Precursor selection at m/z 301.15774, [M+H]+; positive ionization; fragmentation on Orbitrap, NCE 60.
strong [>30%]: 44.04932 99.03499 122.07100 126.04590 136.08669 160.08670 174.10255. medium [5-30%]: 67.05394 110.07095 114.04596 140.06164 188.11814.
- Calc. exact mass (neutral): 300.1499
- The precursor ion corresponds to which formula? C15H18FN6+
- Interpreted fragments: 160.08670 C9H10N3+; 136.08669 C7H10N3+; 126.04590 C5H5FN3+; 122.07100 C6H8N3+; 99.03499 C4H4FN2+
- Propose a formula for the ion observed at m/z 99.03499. C4H4FN2+
- To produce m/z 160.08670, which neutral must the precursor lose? C6H8FN3
- Formula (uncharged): C15H17FN6
- What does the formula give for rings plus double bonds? 10
- Substructures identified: aniline nitrogen, pyrrolidine, pyrimidine, aryl fluoride
- Inferred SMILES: n1ccc(C)nc1N1CC2CN(c3ncncc3F)CC2C1
